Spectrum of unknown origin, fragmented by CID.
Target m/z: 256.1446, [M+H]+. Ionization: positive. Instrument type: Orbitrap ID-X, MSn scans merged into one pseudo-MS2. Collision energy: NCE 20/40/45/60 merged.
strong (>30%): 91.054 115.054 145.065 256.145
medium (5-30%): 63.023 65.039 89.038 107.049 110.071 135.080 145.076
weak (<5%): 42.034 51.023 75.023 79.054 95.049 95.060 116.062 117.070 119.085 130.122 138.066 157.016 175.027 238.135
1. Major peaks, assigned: 145.065 C10H9O+; 117.070 C9H9+; 116.062 C9H8+; 115.054 C9H7+; 110.071 C5H8N3+; 91.054 C7H7+; 89.038 C7H5+
2. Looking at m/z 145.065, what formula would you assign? C10H9O+
3. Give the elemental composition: C15H17N3O
4. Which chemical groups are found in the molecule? amide; benzene ring; pyrazole
5. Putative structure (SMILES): Cc1n[nH]c(C)c1NC(=O)c1ccc2c(c1)CCC2
6. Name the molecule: N-(3,5-dimethyl-1H-pyrazol-4-yl)-2,3-dihydro-1H-indene-5-carboxamide
